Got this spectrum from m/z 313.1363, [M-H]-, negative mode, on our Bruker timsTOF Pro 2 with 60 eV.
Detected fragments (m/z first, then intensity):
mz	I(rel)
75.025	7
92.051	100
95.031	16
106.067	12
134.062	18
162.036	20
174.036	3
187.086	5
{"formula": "C18H19FN2O2", "smiles": "Cc1cc(C(=O)NC2(c3cccc(F)c3)CCOCC2)ccn1"}
